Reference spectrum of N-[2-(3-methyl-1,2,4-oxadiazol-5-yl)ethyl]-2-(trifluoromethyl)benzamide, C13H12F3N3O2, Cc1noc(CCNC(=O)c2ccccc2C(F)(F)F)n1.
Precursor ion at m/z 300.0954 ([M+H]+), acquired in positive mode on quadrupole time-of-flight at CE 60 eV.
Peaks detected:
        Peak  Product m/z   norm. int.   Annotation
           1     145.0262          100      C7H4F3+
           2     102.0340           11       C7H4N+
           3     130.0290           11      C8H4NO+
           4      95.0291           10
           5     173.0212            8     C8H4F3O+
           6     125.0198            5      C7H3F2+
           7     111.0555            3     C5H7N2O+
           8      75.0231            3        C6H3+
